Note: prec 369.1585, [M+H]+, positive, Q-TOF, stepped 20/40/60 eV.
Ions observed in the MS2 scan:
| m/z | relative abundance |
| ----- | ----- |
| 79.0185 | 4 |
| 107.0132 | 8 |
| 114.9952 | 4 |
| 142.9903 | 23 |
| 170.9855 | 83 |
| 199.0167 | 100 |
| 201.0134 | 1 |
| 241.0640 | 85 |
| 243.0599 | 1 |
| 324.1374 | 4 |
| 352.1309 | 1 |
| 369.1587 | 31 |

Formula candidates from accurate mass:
C11H24F4N4O3S (+1.9 ppm), C18H25ClN2O4 (+2.5 ppm), C13H25ClF4N2O3 (+6.1 ppm), C15H24F3N2O3P (+9.7 ppm); 82 CHNOPSFCl formulas within 10 ppm
What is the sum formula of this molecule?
C18H25ClN2O4
Assigned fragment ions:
324.1374 C17H23ClNO3+; 199.0167 C9H8ClO3+; 79.0185 C5H3O+
2D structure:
CCCOc1c(Cl)cc(C(=O)N2CCC(C)(C(N)=O)C2)cc1OCC
Can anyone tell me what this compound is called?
1-(3-chloro-5-ethoxy-4-propoxybenzoyl)-3-methylpyrrolidine-3-carboxamide
